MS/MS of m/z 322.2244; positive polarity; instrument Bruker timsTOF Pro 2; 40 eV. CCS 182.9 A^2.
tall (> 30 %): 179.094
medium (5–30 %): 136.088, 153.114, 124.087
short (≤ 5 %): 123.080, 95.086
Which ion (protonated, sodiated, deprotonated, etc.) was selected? [M+H]+. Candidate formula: C16H27N5O2. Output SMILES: COCCC1(CNC(=O)NCCc2nnc3n2CCC3)CCC1. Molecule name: 3-{[1-(2-methoxyethyl)cyclobutyl]methyl}-1-(2-{5H,6H,7H-pyrrolo[2,1-c][1,2,4]triazol-3-yl}ethyl)urea.
